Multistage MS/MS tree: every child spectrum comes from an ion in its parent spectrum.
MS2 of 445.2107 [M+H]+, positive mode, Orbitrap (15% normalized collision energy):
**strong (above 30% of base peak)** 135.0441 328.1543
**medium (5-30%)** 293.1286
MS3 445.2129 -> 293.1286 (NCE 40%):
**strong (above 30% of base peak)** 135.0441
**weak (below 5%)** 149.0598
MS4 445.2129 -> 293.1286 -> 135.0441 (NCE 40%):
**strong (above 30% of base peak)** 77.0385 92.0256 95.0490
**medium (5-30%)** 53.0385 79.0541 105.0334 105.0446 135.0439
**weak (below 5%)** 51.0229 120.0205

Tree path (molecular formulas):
C27H29N2O4+ -(C9H12O2)-> C18H17N2O2+ -(C10H10N2)-> C8H7O2+
1. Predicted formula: C27H28N2O4
2. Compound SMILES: CCOc1ccc(C(CNC(=O)c2ccccc2OC)c2c[nH]c3ccccc23)cc1OC
